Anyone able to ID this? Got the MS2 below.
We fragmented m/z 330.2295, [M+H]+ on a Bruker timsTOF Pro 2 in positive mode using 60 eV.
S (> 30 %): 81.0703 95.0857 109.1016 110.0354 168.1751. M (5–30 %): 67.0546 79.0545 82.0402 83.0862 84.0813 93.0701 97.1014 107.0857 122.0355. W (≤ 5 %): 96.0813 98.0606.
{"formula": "C18H27N5O", "smiles": "N#CCCn1ccc(NC(=O)N2CCCC3(CCCCC3)CC2)n1"}
